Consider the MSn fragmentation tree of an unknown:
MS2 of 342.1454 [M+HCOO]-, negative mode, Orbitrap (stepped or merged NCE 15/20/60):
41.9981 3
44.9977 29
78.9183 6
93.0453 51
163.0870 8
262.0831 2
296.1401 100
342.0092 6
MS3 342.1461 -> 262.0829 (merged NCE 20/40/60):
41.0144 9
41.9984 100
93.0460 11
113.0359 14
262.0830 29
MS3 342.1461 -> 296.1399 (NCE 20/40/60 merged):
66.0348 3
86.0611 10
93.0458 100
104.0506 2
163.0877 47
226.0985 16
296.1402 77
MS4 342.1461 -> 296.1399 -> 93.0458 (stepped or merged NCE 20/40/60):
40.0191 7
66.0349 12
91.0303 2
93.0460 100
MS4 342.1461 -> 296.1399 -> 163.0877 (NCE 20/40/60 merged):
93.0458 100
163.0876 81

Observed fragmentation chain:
C18H20N3O4- -(CH2O2)-> C17H18N3O2- -(C12H13NO2)-> C5H5N2-
C18H20N3O4- -(CH2O2)-> C17H18N3O2- -(C8H7NO)-> C9H11N2O-
Formula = C17H19N3O2
Smiles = CC(C)C(=O)Nc1cc(C(=O)NCc2ccccc2)ccn1
